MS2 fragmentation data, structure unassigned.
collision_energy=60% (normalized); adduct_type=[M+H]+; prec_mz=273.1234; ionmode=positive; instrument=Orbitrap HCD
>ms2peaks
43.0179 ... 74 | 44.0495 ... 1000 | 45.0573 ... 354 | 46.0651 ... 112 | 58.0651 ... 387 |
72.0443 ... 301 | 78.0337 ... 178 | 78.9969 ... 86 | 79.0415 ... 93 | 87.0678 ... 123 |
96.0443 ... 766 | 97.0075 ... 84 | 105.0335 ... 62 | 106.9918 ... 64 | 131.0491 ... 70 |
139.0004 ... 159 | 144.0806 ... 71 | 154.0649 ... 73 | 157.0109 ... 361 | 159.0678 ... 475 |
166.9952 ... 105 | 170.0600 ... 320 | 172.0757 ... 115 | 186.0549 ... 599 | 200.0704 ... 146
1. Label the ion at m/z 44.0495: C2H6N+
2. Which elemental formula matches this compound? C15H16N2O3
3. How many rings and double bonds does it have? 9
4. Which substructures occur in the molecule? amide, benzene ring, pyridine
5. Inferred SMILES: CN(C)C(=O)COc1ccc(Oc2ccccn2)cc1
